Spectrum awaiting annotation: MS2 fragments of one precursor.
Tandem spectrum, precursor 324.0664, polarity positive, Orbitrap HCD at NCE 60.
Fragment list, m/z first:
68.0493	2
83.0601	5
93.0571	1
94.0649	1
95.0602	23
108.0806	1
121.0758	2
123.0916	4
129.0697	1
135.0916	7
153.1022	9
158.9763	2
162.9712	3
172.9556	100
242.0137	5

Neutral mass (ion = [M+H]+): 324.0664 - 1.0073 = 323.0591 Da.
Only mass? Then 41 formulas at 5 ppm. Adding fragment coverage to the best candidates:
C14H15ClN3O2P +0.3 ppm, 100%
C15H15Cl2N3O -0.3 ppm, 100%
C9H12F2N5O4P -1.2 ppm, 100%
C10H12ClF2N5O3 -1.7 ppm, 100%
Tie-break: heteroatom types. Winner C15H15Cl2N3O (-0.3 ppm, RDBE 9); runner-up C14H15ClN3O2P needs more element kinds.
Peak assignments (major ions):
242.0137 C11H10Cl2NO+, loss of C4H6N2
172.9556 C7H3Cl2O+, loss of C8H13N3
135.0916 C8H11N2+, loss of C7H5Cl2NO
95.0602 C5H7N2+, loss of C10H9Cl2NO
83.0601 C4H7N2+, loss of C11H9Cl2NO
Substructure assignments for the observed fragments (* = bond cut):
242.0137 *CC1CN(C(=O)c2cc(Cl)cc(Cl)c2)C1
172.9556 *C(=O)c1cc(Cl)cc(Cl)c1
135.0916 *CC(C*)Cn1cc(C)cn1
95.0602 *Cn1cc(C)cn1
Compound: Cc1cnn(CC2CN(C(=O)c3cc(Cl)cc(Cl)c3)C2)c1; Formula: C15H15Cl2N3O
